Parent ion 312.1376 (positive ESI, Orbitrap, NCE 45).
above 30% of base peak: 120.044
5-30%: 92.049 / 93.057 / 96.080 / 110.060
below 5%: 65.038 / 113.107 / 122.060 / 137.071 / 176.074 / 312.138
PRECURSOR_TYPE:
[M+H]+
Note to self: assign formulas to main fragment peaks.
120.044 C7H6NO+; 110.060 C6H8NO+; 92.049 C6H6N+
Any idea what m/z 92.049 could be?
C6H6N+
Which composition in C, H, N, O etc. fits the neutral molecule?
C14H21N3O3S
Unsaturation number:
6
Annotated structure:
Cc1ncccc1C(=O)NCC1CCN(S(C)(=O)=O)CC1
